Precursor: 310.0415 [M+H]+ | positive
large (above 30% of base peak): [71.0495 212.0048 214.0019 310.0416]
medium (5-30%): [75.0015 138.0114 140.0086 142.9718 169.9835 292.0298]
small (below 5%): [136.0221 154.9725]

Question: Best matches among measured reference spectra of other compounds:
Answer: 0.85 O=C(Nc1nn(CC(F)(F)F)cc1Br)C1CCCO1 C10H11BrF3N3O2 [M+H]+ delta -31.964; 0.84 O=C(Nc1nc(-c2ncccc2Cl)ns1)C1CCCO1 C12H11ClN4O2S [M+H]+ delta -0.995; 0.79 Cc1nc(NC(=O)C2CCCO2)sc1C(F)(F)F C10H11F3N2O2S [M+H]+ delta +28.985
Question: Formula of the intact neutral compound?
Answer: C13H12ClN3O2S
Question: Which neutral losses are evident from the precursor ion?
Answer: H2O (water) to 292.0298
Question: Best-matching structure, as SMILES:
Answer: O=C(Nc1nsc(-c2ccccc2Cl)n1)C1CCCO1
Question: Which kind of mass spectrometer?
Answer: Bruker timsTOF Pro 2
Question: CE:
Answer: 20/40/60 eV combined
Question: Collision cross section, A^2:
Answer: 165.1
